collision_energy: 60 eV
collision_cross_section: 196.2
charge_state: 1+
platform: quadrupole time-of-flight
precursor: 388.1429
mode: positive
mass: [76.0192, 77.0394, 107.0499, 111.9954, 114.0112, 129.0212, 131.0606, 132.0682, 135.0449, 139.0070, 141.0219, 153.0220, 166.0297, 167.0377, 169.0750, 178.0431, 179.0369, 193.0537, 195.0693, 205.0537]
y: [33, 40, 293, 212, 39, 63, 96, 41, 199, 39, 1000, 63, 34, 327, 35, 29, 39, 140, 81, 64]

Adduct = [M+H]+
Neutral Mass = 387.1350
Formula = C20H22ClN3O3
Rdbe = 11
Groups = carboxylic acid; amide; aniline nitrogen; benzene ring; pyridine; piperidine; aryl chloride
Smiles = CN(Cc1ccc(C(=O)O)cc1)C(=O)C1CCN(c2ccc(Cl)cn2)CC1
Name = 4-({1-[1-(5-chloropyridin-2-yl)piperidin-4-yl]-N-methylformamido}methyl)benzoic acid
